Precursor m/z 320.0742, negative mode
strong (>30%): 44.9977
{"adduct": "[M+HCOO]-", "formula": "C10H17N3O2S2", "smiles": "CC(C)(C)c1nsc(N2CC(S(C)(=O)=O)C2)n1", "name": "3-tert-butyl-5-(3-methanesulfonylazetidin-1-yl)-1,2,4-thiadiazole", "instrument": "Orbitrap ID-X", "collision_energy": "NCE 60"}
